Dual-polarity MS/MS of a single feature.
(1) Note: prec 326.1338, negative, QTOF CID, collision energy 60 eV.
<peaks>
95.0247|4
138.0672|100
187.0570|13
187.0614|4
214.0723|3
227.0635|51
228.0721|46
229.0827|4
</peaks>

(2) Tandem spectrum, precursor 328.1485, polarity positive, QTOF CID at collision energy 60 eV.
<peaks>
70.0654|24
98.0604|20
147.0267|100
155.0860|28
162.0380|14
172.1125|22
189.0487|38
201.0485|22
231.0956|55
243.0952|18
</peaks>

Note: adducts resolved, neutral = 327.1411 from 326.1338 as [M-H]-; 327.1412 from 328.1485 as [M+H]+.
Formula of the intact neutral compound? C18H21N3OS
Main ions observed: from the [M-H]- precursor, 229.0827 C13H13N2S-; 214.0723 C13H12NS-
Structure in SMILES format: O=C(Nc1nc(-c2ccc3c(c2)CCCC3)cs1)C1CCNC1
